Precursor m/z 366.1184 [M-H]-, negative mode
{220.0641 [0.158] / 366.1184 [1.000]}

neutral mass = 367.1263
formula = C18H20ClF2N3O
fragments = 220.0641 C11H11ClN3-
groups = amide; benzene ring; pyrrolidine; imidazole; aryl chloride
smiles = O=C(C1CCC(F)(F)CC1)N1CCCC1c1nc2ccc(Cl)cc2[nH]1
instrument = Orbitrap ID-X
collision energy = NCE 20%
